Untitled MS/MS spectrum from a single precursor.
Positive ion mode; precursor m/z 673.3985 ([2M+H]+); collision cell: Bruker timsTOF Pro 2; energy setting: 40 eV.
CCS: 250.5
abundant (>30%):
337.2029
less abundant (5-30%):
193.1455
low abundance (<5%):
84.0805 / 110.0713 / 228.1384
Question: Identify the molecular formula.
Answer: C20H24N4O
Question: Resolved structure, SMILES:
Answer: N(C)(c1cccnn1)C1CCN(C(=O)C2CCc3ccccc32)CC1
